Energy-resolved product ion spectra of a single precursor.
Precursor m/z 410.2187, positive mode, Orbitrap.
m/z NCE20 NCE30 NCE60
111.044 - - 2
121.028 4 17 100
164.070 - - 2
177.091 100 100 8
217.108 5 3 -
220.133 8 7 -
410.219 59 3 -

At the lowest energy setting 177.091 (C11H13O2+) is the base peak; at the highest, 121.028 (C7H5O2+) is.
- Adduct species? [M+H]+
- Which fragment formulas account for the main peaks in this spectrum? 177.091 C11H13O2+, 121.028 C7H5O2+
- Proposed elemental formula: C22H27N5O3
- Elucidated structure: CCCCOc1ccc(C(=O)NCCn2nc(-n3nc(C)cc3C)ccc2=O)cc1
